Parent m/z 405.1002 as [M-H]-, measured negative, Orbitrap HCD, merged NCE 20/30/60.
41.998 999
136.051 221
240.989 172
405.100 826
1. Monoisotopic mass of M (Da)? 406.1075
2. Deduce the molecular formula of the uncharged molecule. C19H17F3N4OS
3. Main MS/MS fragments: 136.051 C6H6N3O-, 41.998 CNO-
4. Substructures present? amide, benzene ring, pyridine, piperidine, thiazole, trifluoromethyl
5. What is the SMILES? NC(=O)c1cnccc1N1CCC(c2nc3cc(C(F)(F)F)ccc3s2)CC1
